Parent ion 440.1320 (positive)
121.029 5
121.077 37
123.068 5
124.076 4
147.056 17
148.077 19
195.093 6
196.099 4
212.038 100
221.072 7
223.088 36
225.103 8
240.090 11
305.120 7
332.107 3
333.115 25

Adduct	[M+H]+
Formula	C19H25N3O5S2
Fragments	225.103 C14H13N2O+, 223.088 C14H11N2O+, 212.038 C9H10NO3S+, 147.056 C8H7N2O+, 121.077 C7H9N2+
Name	4-(ethylsulfamoyl)-N-[2-methyl-3-(propane-1-sulfonamido)phenyl]benzamide
Smiles	CCCS(=O)(=O)Nc1cccc(NC(=O)c2ccc(S(=O)(=O)NCC)cc2)c1C
Instrument	Bruker timsTOF Pro 2
Collision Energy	40 eV
Ccs	211.0
